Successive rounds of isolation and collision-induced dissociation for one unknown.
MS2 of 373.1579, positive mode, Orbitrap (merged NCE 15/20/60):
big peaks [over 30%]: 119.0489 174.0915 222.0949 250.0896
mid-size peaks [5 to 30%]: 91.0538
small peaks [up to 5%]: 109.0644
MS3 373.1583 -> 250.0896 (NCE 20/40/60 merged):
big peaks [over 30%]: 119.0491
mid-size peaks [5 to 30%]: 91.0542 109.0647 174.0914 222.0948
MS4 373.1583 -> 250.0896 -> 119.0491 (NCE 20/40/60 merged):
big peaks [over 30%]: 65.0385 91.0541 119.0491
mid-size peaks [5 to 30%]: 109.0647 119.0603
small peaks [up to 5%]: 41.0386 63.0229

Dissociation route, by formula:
C20H25N2O3S+ -(C7H9NO)-> C13H16NO2S+ -(C5H9NOS)-> C8H7O+
1. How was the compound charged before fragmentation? [M+H]+
2. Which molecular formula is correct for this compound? C20H24N2O3S
3. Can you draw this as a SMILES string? Cc1ccc(C(=O)NC(CCSC)C(=O)Nc2ccc(OC)cc2)cc1
